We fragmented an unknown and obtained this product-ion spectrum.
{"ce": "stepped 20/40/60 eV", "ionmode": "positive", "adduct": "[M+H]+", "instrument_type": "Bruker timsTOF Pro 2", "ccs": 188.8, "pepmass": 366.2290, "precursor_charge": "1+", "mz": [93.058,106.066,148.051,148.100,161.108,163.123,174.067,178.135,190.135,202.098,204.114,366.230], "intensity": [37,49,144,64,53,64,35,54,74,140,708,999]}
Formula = C21H27N5O
Smiles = O=C(CN(Cc1ccncc1)C1CC1)Nc1ccc(N2CCCCC2)nc1
Name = 2-{cyclopropyl[(pyridin-4-yl)methyl]amino}-N-[6-(piperidin-1-yl)pyridin-3-yl]acetamide
